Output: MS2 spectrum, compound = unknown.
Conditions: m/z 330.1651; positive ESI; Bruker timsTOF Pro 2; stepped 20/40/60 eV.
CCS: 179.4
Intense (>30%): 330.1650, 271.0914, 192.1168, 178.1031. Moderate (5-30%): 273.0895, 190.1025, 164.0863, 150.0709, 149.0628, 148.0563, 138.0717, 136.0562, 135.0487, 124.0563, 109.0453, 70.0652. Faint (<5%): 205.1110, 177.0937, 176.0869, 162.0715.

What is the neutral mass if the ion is [M+H]+? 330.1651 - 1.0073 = 329.1578 Da.
The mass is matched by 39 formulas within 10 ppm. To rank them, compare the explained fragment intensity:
C13H18F3N7 +0.7 ppm, 98%
C15H24FN3O2S +1.5 ppm, 98%
C16H25FNO3P +6.7 ppm, 98%
C23H20FN -0.5 ppm, 97%
Tied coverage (C15H24FN3O2S / C13H18F3N7). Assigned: C15H24FN3O2S | +1.5 ppm | RDBE 5
What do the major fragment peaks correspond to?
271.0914 C12H16FN2O2S+, loss of C3H9N
192.1168 C7H18N3OS+, loss of C8H7FO
178.1031 C11H13FN+, loss of C4H12N2O2S
138.0717 C8H9FN+, loss of C7H16N2O2S
136.0562 C8H7FN+, loss of C7H18N2O2S
The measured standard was {[1-(4-fluoro-2-methylphenyl)piperidin-3-yl]sulfamoyl}(propan-2-yl)amine (C15H24FN3O2S), SMILES Cc1cc(F)ccc1N1CCCC(NS(=O)(=O)NC(C)C)C1.
